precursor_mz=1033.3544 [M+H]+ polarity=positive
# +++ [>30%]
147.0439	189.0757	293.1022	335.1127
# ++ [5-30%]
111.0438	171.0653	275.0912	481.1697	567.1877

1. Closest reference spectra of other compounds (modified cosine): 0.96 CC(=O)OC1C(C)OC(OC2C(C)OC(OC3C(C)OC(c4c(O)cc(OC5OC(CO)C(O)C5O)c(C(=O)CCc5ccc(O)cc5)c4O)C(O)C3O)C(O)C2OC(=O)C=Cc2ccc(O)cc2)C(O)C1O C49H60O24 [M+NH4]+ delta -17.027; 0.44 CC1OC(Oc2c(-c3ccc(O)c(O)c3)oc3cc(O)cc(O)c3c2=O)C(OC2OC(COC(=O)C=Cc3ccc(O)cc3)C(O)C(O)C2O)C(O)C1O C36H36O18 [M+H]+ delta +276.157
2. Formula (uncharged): C49H60O24
3. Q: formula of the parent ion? C49H61O24+
4. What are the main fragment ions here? 481.1697 C23H29O11+, 189.0757 C8H13O5+, 147.0439 C9H7O2+
5. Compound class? Flavonoids / Flavonoid glycosides
6. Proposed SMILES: CC(=O)OC1C(OC2C(C)OC(Oc3cc(O)c(C4OCC(O)C(O)C4OC4OC(C)C(O)C(O)C4O)c(O)c3C(=O)CCc3ccc(O)cc3)C(OC(=O)C=Cc3ccc(O)cc3)C2O)OC(C)C(O)C1O
7. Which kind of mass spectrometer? Orbitrap ID-X
8. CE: 15% (normalized)
